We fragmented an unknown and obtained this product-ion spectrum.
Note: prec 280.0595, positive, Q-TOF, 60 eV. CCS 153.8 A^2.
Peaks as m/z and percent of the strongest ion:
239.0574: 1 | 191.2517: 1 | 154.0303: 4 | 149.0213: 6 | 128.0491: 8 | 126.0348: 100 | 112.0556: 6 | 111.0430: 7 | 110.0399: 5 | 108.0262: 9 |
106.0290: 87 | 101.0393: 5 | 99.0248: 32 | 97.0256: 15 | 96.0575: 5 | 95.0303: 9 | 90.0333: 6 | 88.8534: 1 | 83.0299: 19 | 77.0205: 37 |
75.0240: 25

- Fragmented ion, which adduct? [M+H]+
- What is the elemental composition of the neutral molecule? C11H9F4NO3
- SMILES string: CC(C(=O)Nc1ccc(C(=O)O)cc1F)C(F)(F)F
